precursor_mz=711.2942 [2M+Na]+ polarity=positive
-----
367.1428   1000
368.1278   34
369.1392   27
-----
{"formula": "C15H20N8S", "fragments": "367.1428 C15H20N8NaS+", "instrument": "Bruker timsTOF Pro 2", "collision_energy": "20/40/60 eV combined", "ccs": "259.9"}
